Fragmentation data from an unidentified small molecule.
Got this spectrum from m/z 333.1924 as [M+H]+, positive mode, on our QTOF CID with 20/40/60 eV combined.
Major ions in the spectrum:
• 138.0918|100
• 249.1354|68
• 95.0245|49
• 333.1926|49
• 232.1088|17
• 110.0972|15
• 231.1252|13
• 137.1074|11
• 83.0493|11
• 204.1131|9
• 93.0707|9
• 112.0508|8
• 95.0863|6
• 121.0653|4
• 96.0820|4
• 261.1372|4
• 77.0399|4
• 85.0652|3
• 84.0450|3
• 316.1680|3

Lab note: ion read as [M+H]+, so M = 333.1924 - 1.0073 = 332.1851 Da.
Taking C17H24N4O3 from the 25 candidates at 10 ppm (+0.9 ppm error, RDBE 8).
So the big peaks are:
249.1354 C12H17N4O2+, loss of C5H8O
232.1088 C12H14N3O2+, loss of C5H11NO
231.1252 C12H15N4O+, loss of C5H10O2
204.1131 C11H14N3O+, loss of C6H11NO2
138.0918 C8H12NO+, loss of C9H13N3O2
137.1074 C8H13N2+, loss of C9H12N2O3
110.0972 C7H12N+, loss of C10H13N3O3
95.0245 C4H3N2O+, loss of C13H22N2O2
83.0493 C5H7O+, loss of C12H18N4O2
Explained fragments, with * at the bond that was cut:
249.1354 *n1nccc1C(=O)NC1CCC(=O)NC1C1CC1
138.0918 *C1CCC(=O)NC1C1CC1
95.0245 *C(=O)c1ccnn1*
83.0493 *C1CCOCC1
Annotation: O=C1CCC(NC(=O)c2ccnn2C2CCOCC2)C(C2CC2)N1, C17H24N4O3
